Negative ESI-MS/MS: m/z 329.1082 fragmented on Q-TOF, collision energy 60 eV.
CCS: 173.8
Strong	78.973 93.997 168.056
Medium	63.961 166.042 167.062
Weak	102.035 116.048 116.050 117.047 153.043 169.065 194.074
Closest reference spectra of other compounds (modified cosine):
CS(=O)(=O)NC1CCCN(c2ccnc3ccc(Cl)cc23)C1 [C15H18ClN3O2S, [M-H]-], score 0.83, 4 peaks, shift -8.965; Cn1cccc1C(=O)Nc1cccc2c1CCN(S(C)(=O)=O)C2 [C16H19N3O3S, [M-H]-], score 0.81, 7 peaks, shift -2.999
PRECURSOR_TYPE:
[M-H]-
MONOISOTOPIC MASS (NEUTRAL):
330.1150
Candidate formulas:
C16H18N4O2S (+1.3 ppm), C18H19ClN2O2 (+6.0 ppm), C15H23Cl2F3 (+7.8 ppm); 67 CHNOPSFCl formulas within 10 ppm
Which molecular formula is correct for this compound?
C16H18N4O2S
Identified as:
N-[1-(3-cyanoquinolin-4-yl)piperidin-3-yl]methanesulfonamide
Structure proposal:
CS(=O)(=O)NC1CCCN(c2c(C#N)cnc3ccccc23)C1
